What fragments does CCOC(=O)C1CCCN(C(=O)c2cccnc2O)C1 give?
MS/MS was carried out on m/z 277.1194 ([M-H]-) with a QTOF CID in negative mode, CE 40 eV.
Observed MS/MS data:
tall (30-100%): 94.0301	163.0513 | medium (5-30%): 92.0142	119.0247	137.0359 | short (0-5%): 127.0773	136.0402	149.0366	205.0970
CCS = 165.1
